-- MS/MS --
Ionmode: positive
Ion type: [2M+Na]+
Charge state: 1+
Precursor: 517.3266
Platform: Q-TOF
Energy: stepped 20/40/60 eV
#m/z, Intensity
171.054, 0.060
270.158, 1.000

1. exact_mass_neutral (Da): 247.1685
2. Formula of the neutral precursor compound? C14H21N3O
3. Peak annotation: 270.158 C14H21N3NaO+, 171.054 C8H8N2NaO+
4. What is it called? 2,5-dimethyl-N-[(6-methylpyridin-2-yl)methyl]pyrrolidine-1-carboxamide
5. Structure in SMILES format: c1(CNC(=O)N2C(C)CCC2C)cccc(C)n1
